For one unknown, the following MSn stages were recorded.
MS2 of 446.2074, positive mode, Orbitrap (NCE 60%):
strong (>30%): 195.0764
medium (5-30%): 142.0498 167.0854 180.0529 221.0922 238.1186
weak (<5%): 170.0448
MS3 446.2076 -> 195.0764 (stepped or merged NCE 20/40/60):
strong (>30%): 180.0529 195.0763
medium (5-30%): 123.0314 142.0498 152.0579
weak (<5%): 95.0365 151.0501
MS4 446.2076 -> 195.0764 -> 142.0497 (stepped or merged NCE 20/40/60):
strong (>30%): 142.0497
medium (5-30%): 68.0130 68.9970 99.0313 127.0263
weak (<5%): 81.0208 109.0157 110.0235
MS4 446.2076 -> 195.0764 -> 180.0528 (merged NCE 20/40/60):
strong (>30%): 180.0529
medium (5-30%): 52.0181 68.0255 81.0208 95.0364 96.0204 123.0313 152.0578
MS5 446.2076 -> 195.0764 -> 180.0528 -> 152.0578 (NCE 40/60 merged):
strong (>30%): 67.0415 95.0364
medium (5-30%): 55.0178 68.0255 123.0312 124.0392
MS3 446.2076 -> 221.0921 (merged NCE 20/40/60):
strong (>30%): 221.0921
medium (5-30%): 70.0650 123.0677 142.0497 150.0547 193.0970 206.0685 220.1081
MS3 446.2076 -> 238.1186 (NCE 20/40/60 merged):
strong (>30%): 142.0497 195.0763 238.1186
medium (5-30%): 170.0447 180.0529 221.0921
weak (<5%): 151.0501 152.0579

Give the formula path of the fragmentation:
C26H28N3O4+ -(C17H17NO)-> C9H11N2O3+ -(C3H3N)-> C6H8NO3+
C26H28N3O4+ -(C17H17NO)-> C9H11N2O3+ -(CH3)-> C8H8N2O3+ -(CO)-> C7H8N2O2+
C26H28N3O4+ -(C15H15NO)-> C11H13N2O3+
C26H28N3O4+ -(C15H12O)-> C11H16N3O3+
- Which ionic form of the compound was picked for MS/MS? [M+H]+
- Which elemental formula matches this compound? C26H27N3O4
- Annotated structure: COc1cn2c(cc1=O)C(=O)N(CCNC(=O)CC(c1ccccc1)c1ccccc1)CC2
